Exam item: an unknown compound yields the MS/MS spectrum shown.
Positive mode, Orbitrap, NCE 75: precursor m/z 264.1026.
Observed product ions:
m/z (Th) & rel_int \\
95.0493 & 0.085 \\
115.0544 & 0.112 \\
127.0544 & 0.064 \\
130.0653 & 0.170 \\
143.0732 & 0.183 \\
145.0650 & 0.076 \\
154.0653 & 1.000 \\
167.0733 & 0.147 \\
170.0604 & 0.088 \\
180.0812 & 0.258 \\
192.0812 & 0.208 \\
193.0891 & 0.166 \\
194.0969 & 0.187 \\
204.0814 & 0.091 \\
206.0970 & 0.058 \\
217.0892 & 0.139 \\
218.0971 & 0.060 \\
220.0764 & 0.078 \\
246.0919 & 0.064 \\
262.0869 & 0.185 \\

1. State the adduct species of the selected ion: [M+H]+
2. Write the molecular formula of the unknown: C17H13NO2
3. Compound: RV01
4. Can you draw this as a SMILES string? Oc1cc(O)cc(C=Cc2ccnc3ccccc23)c1
